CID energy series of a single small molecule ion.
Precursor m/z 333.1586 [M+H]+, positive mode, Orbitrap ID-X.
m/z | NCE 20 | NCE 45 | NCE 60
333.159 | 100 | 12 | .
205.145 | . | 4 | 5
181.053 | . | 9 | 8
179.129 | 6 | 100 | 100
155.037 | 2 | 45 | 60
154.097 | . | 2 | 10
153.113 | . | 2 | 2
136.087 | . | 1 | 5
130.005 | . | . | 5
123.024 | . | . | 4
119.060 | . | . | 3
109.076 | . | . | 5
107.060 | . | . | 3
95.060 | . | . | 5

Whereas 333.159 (C16H22ClN6+) is the most intense fragment under gentle conditions, 179.129 (C9H15N4+) prevails under harsh ones.
1. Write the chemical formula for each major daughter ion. 179.129 C9H15N4+; 155.037 C7H8ClN2+
2. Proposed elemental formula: C16H21ClN6
3. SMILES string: Cc1cc(N(C)C)nc(N2CCN(c3ccc(Cl)cn3)CC2)n1
